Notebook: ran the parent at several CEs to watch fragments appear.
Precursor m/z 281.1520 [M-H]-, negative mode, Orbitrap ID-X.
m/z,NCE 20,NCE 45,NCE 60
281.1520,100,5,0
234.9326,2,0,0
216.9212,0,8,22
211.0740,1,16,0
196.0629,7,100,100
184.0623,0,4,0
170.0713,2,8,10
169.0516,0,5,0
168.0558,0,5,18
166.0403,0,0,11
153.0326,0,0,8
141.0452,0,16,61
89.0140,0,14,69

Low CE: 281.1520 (C15H17N6-) most intense. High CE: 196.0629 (C10H6N5-) most intense.
1. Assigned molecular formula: C15H18N6
2. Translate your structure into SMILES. CCC(CC)Nc1ccc2nnc(-c3ccccn3)n2n1
